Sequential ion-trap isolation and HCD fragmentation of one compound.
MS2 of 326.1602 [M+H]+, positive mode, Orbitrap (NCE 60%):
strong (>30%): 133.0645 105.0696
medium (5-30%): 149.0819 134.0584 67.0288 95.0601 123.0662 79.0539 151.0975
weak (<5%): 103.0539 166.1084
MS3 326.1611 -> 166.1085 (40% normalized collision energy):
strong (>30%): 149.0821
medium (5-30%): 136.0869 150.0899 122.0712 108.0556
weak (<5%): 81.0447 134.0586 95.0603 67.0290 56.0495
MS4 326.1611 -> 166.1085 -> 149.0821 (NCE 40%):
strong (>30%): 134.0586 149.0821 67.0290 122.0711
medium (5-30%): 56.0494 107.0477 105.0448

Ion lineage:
C17H20N5O2+ -(C10H8O2)-> C7H12N5+ -(H3N)-> C7H9N4+
Question: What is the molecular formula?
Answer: C17H19N5O2
Question: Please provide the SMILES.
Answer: [nH]1nc2c(c(CC)nn2C)c1NC(=O)C1CCc2cccc(O)c21
